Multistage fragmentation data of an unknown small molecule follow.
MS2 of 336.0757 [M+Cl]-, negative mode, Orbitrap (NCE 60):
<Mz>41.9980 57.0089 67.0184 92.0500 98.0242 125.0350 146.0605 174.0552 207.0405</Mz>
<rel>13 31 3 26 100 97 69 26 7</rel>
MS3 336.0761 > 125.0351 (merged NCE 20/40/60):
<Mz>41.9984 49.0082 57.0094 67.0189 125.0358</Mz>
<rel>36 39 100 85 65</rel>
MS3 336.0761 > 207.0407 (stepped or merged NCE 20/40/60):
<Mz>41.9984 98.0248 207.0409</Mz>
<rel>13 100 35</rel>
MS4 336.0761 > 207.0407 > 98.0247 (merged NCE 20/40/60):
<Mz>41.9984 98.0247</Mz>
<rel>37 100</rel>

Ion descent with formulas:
C15H15ClN3O4- -(C10H10ClNO2)-> C5H5N2O2-
C15H15ClN3O4- -(C6H8ClN)-> C9H7N2O4- -(C5H3NO2)-> C4H4NO2-
Formula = C15H15N3O4
Smiles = O=C(CCC(=O)Nc1ccccc1)NNC(=O)c1ccco1
